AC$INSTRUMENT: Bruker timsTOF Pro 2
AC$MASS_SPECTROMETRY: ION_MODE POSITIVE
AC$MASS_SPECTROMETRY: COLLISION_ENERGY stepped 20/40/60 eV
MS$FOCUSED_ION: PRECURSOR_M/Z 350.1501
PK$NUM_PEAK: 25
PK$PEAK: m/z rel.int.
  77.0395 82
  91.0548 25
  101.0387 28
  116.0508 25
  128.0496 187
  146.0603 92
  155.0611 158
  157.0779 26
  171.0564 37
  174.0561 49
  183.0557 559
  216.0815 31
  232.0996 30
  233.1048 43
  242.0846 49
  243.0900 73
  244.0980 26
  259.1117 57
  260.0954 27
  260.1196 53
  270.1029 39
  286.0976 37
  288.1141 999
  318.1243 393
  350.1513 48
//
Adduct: [M+H]+
Candidate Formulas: C20H19N3O3 (+0.5 ppm), C8H19F4N9S (+2.3 ppm), C11H26Cl2FN5O2 (-5.5 ppm); 65 CHNOPSFCl formulas within 10 ppm
Formula: C20H19N3O3
Neutral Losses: CH4O (methanol) to 318.1243
Rdbe: 13
Smiles: COCc1c(C(=O)Nc2ccc3c(c2)COC3)cnn1-c1ccccc1
